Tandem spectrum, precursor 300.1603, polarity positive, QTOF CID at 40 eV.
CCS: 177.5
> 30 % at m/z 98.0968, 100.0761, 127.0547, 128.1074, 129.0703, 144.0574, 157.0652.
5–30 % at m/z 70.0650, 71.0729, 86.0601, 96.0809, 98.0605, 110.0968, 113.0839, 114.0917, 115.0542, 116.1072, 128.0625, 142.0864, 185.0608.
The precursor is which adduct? [M+H]+. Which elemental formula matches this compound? C18H21NO3. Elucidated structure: CC1CN(C(=O)COc2ccc3ccccc3c2)CC(C)O1.
